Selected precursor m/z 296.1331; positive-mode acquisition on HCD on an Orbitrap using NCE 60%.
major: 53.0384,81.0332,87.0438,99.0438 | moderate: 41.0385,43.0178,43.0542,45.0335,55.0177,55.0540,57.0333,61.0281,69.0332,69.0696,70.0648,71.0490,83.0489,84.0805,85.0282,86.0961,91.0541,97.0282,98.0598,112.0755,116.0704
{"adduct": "[M+NH4]+", "formula": "C11H18O8", "smiles": "C=C(CCOC1OC(CO)C(O)C(O)C1O)C(=O)O", "name": "Securiterpenoside"}
